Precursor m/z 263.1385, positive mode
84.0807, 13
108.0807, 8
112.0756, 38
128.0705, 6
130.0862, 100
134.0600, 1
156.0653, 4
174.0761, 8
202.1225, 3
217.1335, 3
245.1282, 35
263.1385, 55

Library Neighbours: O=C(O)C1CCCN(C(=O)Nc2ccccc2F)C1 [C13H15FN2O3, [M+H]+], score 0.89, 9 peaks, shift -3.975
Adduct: [M+H]+
Formula: C14H18N2O3
Diagnostic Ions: 84.0807 = tetrahydropyridinium (piperidine type)
Smiles: Cc1cccc(NC(=O)N2CCCC(C(=O)O)C2)c1
Name: 1-[(3-methylphenyl)carbamoyl]piperidine-3-carboxylic acid
Instrument: Orbitrap ID-X
Collision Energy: 20% (normalized)
